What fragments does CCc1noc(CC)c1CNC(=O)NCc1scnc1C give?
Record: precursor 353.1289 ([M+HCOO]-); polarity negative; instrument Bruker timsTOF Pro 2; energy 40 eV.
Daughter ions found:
70.9953 (56)
96.0465 (43) [C5H6NO-]
98.0061 (330) [C4H4NS-]
98.0604 (30) [C5H8NO-]
100.0224 (109) [C4H6NS-]
121.0428 (23)
123.0561 (31) [C6H7N2O-]
124.0774 (174) [C7H10NO-]
127.0330 (999) [C5H7N2S-]
151.0879 (48) [C8H11N2O-]
170.0389 (218) [C6H8N3OS-]
